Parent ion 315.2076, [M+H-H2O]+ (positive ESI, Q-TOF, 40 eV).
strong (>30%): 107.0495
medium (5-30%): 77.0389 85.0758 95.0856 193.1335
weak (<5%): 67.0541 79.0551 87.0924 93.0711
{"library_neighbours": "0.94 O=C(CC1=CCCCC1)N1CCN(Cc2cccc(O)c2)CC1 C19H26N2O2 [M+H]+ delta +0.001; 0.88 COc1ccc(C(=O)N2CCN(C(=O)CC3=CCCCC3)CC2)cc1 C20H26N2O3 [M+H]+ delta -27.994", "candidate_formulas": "C19H28N2O3 (+2.7 ppm), C19H28F4 (-5.5 ppm), C16H32N2O3S (-7.5 ppm), C24H28O (-9.4 ppm); 18 CHNOPSFCl formulas within 10 ppm", "formula": "C19H28N2O3", "fragments": "193.1335 C11H17N2O+, 107.0495 C7H7O+, 95.0856 C7H11+", "diagnostic_ions": "77.0389 = phenyl", "rdbe": "7", "smiles": "O=C(CC1(O)CCCCC1)N1CCN(Cc2cccc(O)c2)CC1", "name": "2-(1-hydroxycyclohexyl)-1-{4-[(3-hydroxyphenyl)methyl]piperazin-1-yl}ethan-1-one"}
